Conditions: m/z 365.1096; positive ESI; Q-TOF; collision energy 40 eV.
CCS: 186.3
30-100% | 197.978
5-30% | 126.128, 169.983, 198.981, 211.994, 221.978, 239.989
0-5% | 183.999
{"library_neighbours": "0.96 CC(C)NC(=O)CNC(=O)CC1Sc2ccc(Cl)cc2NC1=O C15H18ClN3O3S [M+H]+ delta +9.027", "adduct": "[M+H]+", "neutral_mass": "364.1012", "formula": "C18H21ClN2O2S", "fragments": "239.989 C10H7ClNO2S+, 221.978 C10H5ClNOS+, 211.994 C9H7ClNOS+, 197.978 C8H5ClNOS+, 183.999 C8H7ClNS+, 169.983 C7H5ClNS+, 126.128 C8H16N+", "rdbe": "9", "smiles": "O=C1Nc2cc(Cl)ccc2SC1CC(=O)N(C1CCCC1)C1CC1", "name": "2-(6-chloro-3-oxo-3,4-dihydro-2H-1,4-benzothiazin-2-yl)-N-cyclopentyl-N-cyclopropylacetamide"}
